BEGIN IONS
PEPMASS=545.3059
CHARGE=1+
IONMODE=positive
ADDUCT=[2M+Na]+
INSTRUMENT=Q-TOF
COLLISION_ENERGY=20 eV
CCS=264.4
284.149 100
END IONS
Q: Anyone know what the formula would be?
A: C13H19N5O
